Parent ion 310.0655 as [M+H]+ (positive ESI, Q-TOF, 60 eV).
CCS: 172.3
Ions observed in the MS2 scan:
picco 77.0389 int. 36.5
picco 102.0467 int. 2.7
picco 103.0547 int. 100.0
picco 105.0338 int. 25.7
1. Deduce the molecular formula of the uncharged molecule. C16H11N3O2S
2. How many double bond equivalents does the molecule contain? 13
3. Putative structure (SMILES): O=c1c2sccc2ncn1Cc1ncc(-c2ccccc2)o1
